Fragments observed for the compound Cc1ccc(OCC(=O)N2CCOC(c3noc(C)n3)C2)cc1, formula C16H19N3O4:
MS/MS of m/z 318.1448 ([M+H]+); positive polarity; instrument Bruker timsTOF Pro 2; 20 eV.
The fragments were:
182.093[100],
318.145[76],
276.135[56],
140.082[43],
121.065[36],
234.113[26],
170.093[18],
248.140[18],
290.150[15],
98.060[12],
86.061[12],
206.118[12],
128.082[10],
231.113[9],
127.064[8],
113.071[7]
CCS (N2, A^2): 174.8
